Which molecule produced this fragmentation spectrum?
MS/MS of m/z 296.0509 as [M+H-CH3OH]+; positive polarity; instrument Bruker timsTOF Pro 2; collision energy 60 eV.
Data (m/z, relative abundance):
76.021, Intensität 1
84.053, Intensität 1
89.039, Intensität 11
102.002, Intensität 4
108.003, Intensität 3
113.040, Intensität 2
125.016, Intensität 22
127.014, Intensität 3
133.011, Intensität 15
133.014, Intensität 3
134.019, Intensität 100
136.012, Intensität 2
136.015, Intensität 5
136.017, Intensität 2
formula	C15H18ClNO3S
smiles	COC(=O)CCC(=O)N1CCSCC1c1ccc(Cl)cc1
